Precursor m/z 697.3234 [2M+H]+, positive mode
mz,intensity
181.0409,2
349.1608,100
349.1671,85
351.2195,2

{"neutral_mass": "348.1586", "formula": "C20H20N4O2", "precursor_ion": "C40H41N8O4+", "fragments": "349.1671 C20H21N4O2+", "groups": "amide; lactam; benzene ring; imidazole", "name": "1-methyl-N-[4-(1-methyl-1H-1,3-benzodiazol-2-yl)phenyl]-5-oxopyrrolidine-3-carboxamide", "smiles": "c1cc(-c2nc3ccccc3n2C)ccc1NC(=O)C1CC(=O)N(C)C1", "instrument": "Bruker timsTOF Pro 2", "collision_energy": "40 eV", "ccs": "262.5"}
